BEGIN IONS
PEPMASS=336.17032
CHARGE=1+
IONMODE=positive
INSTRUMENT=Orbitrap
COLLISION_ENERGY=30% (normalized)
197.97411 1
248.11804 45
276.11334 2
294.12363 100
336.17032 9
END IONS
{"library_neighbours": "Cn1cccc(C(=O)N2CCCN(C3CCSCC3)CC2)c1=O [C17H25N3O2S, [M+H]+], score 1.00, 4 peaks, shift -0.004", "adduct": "[M+H]+", "neutral_mass": "335.1634", "candidate_formulas": "C12H22F5N3O2 (-0.5 ppm), C20H21N3O2 (-1.0 ppm), C14H26ClF4NO (-2.6 ppm), C8H24F2N7O3P (-4.7 ppm); 18 CHNOPSFCl formulas within 5 ppm", "formula": "C20H21N3O2", "neutral_losses": "C3H6 (propene) to 294.12363", "smiles": "Cc1ccc2nc(NCC(=O)OC(C)C)nc(-c3ccccc3)c2c1", "name": "isopropyl [(6-methyl-4-phenyl-2-quinazolinyl)amino]acetate"}
